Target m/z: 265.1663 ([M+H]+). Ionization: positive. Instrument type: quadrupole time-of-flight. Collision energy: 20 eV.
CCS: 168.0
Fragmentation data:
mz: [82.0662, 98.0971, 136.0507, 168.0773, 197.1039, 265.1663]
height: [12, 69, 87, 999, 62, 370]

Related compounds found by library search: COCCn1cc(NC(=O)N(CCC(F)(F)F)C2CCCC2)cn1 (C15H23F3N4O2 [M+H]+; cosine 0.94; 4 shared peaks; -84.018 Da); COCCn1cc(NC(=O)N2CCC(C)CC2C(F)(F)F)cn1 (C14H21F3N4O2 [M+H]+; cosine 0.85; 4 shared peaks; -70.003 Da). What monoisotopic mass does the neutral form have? 264.1586. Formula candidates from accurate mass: C13H20N4O2 (+1.5 ppm), C10H21FN4O3 (-2.8 ppm), C8H21ClN8 (+4.7 ppm), C11H25N2O3P (-4.8 ppm), C12H25ClN2O2 (-5.4 ppm); 7 CHNOPSFCl formulas within 10 ppm. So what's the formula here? C13H20N4O2. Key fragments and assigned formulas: 197.1039 C8H13N4O2+; 168.0773 C7H10N3O2+; 136.0507 C6H6N3O+; 98.0971 C6H12N+. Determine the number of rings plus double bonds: 6. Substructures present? methoxy, urea, pyrazole. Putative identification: N-[1-(2-methoxyethyl)-1H-pyrazol-4-yl]-4-methyl-1,2,3,6-tetrahydropyridine-1-carboxamide. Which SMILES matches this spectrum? COCCn1cc(NC(=O)N2CC=C(C)CC2)cn1.
